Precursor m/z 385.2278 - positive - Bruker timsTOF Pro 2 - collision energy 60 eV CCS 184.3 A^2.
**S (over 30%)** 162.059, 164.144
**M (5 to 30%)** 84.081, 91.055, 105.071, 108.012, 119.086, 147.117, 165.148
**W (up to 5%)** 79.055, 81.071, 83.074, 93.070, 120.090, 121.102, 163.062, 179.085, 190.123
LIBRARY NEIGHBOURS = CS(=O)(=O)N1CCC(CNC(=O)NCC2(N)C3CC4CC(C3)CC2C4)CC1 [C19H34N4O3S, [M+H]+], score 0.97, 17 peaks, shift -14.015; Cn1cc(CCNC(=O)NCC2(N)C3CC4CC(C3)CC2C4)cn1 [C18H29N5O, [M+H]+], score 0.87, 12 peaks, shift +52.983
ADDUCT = [M+H]+
FORMULA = C18H32N4O3S
FRAGMENTS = 164.144 C11H18N+, 162.059 C6H12NO2S+, 147.117 C11H15+, 119.086 C9H11+, 84.081 C5H10N+
SMILES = CS(=O)(=O)N1CCCC(NC(=O)NCC2(N)C3CC4CC(C3)CC2C4)C1
